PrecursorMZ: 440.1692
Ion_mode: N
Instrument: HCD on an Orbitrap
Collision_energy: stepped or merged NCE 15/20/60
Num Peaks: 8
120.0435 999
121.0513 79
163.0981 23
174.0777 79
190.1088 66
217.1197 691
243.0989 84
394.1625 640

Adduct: [M+HCOO]-
Candidate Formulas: C16H30FN3O3S2 (-0.7 ppm), C19H21N7O3 (+1.0 ppm), C13H23F2N7O5 (-4.7 ppm); 45 CHNOPSFCl formulas within 5 ppm
Formula: C19H21N7O3
Precursor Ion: C20H22N7O5-
Fragments: 394.1625 C19H20N7O3-
Name: N-(2,3-DIHYDRO-1,4-BENZODIOXIN-6-YL)-4-{3-METHYL-[1,2,4]TRIAZOLO[4,3-B]PYRIDAZIN-7-YL}PIPERAZINE-1-CARBOXAMIDE
Smiles: O1CCOc2ccc(NC(=O)N3CCN(c4cnn5c(C)nnc5c4)CC3)cc21
